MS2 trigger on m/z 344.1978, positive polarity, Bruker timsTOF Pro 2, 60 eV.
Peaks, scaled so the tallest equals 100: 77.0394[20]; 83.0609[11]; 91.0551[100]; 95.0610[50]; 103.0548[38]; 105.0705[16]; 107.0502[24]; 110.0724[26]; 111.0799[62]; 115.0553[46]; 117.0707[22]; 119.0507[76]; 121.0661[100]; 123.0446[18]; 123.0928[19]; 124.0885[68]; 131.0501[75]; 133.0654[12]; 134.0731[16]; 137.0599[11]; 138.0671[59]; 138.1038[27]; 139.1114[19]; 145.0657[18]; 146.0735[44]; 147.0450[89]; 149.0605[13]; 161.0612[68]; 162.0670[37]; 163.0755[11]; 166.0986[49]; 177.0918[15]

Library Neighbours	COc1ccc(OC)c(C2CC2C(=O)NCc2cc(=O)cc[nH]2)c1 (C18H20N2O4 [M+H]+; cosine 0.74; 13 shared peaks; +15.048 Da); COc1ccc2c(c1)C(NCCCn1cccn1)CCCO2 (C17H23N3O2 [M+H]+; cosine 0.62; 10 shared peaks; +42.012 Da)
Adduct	[M+H]+
Formula	C19H25N3O3
Fragments	161.0612 C10H9O2+, 147.0450 C9H7O2+, 131.0501 C9H7O+, 124.0885 C6H10N3+, 121.0661 C8H9O+, 119.0507 C8H7O+, 111.0799 C7H11O+, 91.0551 C7H7+
Diagnostic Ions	91.0551 = benzyl/tropylium
Smiles	CCn1nc(C)c(NC(=O)C2CC2c2cc(OC)ccc2OC)c1C
